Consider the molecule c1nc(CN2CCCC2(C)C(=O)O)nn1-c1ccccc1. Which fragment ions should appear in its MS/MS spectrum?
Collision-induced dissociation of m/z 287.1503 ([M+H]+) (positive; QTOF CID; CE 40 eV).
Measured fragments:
77.0392 Th, 8
82.0657 Th, 5
83.0736 Th, 4
84.0815 Th, 7
96.0815 Th, 9
103.0547 Th, 91
114.0917 Th, 17
131.0609 Th, 20
142.0867 Th, 8
146.0721 Th, 3
158.0715 Th, 100
241.1451 Th, 58
